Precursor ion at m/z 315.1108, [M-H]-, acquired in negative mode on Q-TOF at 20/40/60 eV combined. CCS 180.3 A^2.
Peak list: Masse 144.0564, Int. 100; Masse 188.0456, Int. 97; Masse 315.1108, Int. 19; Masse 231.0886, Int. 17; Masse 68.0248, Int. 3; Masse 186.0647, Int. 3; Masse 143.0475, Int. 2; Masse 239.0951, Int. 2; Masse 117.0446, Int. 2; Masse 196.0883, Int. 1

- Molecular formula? C15H16N4O4
- Structure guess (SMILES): C(=O)(c1ccc(-n2cncn2)cc1)N1CCOC(CC(=O)O)C1
